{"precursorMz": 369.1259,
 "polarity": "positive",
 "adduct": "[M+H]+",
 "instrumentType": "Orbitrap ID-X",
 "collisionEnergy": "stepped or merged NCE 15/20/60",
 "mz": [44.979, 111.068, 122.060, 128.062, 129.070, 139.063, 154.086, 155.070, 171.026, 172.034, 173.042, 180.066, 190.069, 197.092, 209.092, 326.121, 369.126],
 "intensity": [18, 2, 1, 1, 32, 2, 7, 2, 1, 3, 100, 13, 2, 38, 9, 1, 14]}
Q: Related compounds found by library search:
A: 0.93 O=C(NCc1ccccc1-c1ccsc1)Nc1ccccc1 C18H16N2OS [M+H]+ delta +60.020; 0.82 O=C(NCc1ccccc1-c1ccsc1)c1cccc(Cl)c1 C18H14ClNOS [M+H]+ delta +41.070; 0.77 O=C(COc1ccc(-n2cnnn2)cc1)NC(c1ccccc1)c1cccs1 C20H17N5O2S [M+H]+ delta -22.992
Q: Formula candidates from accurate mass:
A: C13H17FN8O2S (+1.9 ppm), C20H20N2O3S (-2.3 ppm), C21H21O4P (+2.4 ppm), C11H22FN6O3PS (-2.6 ppm), C13H26ClN4O2PS (-4.4 ppm); 60 CHNOPSFCl formulas within 5 ppm
Q: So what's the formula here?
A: C20H20N2O3S
Q: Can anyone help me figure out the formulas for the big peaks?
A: 197.092 C9H13N2O3+; 180.066 C9H10NO3+; 173.042 C11H9S+
Q: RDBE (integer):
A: 12
Q: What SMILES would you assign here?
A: COc1cc(NC(=O)NCc2ccccc2-c2ccsc2)cc(OC)c1
